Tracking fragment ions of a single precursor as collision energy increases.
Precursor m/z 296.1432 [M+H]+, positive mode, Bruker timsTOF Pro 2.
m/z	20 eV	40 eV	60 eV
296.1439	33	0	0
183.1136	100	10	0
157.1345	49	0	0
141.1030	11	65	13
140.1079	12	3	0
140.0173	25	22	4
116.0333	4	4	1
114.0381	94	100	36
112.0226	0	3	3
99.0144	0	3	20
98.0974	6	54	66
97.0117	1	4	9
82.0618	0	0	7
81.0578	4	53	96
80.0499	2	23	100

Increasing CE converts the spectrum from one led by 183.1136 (C9H15N2O2+) to one led by 80.0499 (C5H6N+).
FRAGMENTS: 183.1136 C9H15N2O2+; 157.1345 C8H17N2O+; 141.1030 C7H13N2O+; 140.1079 C8H14NO+; 140.0173 C6H6NOS+; 114.0381 C5H8NS+; 99.0144 C4H5NS+; 98.0974 C6H12N+
FORMULA: C14H21N3O2S
SMILES: CC(=O)N1CCC(CNC(=O)Nc2ccc(C)s2)CC1
